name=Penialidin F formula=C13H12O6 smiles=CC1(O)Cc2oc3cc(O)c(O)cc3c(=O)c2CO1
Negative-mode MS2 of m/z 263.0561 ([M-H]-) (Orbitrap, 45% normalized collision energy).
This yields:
131.0499	3
147.0449	3
159.0448	3
175.0396	11
190.0265	14
191.0343	5
203.0342	100
217.0497	3
219.0290	3
230.0212	2
233.0445	13
245.0443	19
263.0548	3
